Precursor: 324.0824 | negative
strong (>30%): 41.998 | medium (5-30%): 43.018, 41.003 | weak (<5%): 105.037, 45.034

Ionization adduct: [M-H]-
Monoisotopic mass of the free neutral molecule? 325.0896
Candidate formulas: C14H16FN3O3S (+0.1 ppm), C12H10F3N7O (-0.7 ppm), C12H18F3N3S2 (+0.8 ppm), C10H15N9S2 (+1.5 ppm); 34 CHNOPSFCl formulas within 5 ppm
What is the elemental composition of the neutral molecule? C14H16FN3O3S
Functional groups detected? amide; thioether; benzene ring; aryl fluoride
Structure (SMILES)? C(NC(=O)c1ccc(F)cc1)c1nnc(SCCOCC)o1
Instrument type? Orbitrap ID-X
Collision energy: 60% (normalized)
